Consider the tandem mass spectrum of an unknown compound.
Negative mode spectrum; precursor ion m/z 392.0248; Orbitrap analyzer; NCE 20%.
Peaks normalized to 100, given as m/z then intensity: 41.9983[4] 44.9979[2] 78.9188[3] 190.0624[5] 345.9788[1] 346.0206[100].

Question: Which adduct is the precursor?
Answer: [M+HCOO]-
Question: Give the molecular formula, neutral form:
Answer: C15H14BrN3O2
Question: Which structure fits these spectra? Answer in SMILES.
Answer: Brc1ccccc1C(=O)NCCNC(=O)c1ccncc1
Question: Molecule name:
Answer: N-{2-[(2-bromobenzoyl)amino]ethyl}isonicotinamide
